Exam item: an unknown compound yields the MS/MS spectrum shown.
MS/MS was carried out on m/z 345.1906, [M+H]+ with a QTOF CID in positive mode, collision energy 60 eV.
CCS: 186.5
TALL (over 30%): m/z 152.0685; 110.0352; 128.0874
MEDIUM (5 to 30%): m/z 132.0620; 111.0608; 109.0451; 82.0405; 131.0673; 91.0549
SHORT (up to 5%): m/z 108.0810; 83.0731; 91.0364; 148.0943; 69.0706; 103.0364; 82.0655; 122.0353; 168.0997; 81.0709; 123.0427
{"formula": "C16H23F3N4O", "smiles": "CC(C1CC1)n1cc(NC(=O)N2CCC(C(F)(F)F)C2(C)C)cn1"}
